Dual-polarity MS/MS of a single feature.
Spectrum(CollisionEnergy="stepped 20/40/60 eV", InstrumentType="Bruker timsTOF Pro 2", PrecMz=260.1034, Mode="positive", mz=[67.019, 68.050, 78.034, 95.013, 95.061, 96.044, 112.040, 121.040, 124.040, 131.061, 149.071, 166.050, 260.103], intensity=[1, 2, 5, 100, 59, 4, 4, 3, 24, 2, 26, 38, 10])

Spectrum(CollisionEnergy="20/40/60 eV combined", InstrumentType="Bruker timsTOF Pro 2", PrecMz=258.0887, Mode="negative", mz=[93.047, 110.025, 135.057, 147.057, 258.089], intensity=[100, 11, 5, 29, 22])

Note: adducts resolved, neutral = 259.0961 from 260.1034 as [M+H]+; 259.0960 from 258.0887 as [M-H]-.
From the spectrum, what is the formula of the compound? C13H13N3O3. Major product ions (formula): from the [M-H]- precursor, 147.057 C8H7N2O-; 135.057 C7H7N2O-; 110.025 C5H4NO2-; 93.047 C5H5N2-. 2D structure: O=C(CCNC(=O)c1ccoc1)Nc1cccnc1. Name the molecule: 3-[(furan-3-yl)formamido]-N-(pyridin-3-yl)propanamide.
